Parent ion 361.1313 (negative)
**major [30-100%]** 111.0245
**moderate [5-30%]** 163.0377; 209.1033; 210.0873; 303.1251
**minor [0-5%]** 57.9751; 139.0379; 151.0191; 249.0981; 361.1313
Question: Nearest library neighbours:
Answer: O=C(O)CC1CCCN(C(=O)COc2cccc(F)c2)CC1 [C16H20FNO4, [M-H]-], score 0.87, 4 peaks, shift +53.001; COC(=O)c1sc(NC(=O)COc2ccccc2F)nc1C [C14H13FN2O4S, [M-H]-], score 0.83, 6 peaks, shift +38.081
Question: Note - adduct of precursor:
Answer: [M-H]-
Question: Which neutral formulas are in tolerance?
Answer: C13H24ClN6O2P (-0.3 ppm), C17H19FN4O4 (-1.3 ppm), C12H28ClN2O6P (+3.4 ppm); 49 CHNOPSFCl formulas within 5 ppm
Question: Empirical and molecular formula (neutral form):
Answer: C17H19FN4O4
Question: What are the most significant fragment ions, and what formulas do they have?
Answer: 303.1251 C15H16FN4O2-, 209.1033 C9H13N4O2-, 163.0377 C7H5N3O2-
Question: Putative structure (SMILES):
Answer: O=C(COc1ccc(F)cc1)Nc1cnn(C)c(=O)c1N1CCOCC1
Question: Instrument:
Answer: Orbitrap ID-X
Question: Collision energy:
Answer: NCE 45%
